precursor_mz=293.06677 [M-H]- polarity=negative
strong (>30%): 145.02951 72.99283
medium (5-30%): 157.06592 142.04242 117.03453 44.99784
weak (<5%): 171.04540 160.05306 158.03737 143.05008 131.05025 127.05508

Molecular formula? C14H14O7. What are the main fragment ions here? 160.05306 C10H8O2-, 145.02951 C9H5O2-, 142.04242 C10H6O-, 72.99283 C2HO3-, 44.99784 CHO2-. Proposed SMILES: COc1cc(OC)c2c(=O)oc(CC(O)C(=O)O)cc2c1. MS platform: Orbitrap ID-X. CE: 60% (normalized).
